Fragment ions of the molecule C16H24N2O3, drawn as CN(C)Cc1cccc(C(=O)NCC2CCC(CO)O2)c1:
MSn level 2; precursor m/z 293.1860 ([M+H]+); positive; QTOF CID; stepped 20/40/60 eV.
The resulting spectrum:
293.186 (88, C16H25N2O3+), 248.128 (18, C14H18NO3+), 162.092 (22, C10H12NO+), 135.044 (3), 134.060 (7, C8H8NO+), 119.050 (100, C8H7O+), 91.055 (61, C7H7+), 65.039 (2, C5H5+)
